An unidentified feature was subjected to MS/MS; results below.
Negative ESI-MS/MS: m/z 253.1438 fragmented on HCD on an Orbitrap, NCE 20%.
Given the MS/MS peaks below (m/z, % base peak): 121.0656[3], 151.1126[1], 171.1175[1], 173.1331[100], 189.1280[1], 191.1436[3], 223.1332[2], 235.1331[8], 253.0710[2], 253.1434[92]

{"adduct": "[M-H]-", "formula": "C14H22O4", "groups": "carboxylic acid; alcohol", "smiles": "CC(C)C1CCC(CO)=CC1C=C(CO)C(=O)O", "name": "Gliocladic acid", "main_family": "Hypocreaceae"}
